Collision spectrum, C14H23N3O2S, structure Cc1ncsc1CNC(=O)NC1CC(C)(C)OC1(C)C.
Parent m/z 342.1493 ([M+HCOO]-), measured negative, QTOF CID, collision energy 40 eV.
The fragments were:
mass/charge: 70.995; 98.007; 116.052; 127.034; 197.128; 296.145
intensity: 10; 100; 7; 70; 33; 10
ion: -; C4H4NS-; -; C5H7N2S-; C10H17N2O2-; C14H22N3O2S-
Collision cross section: 185.5
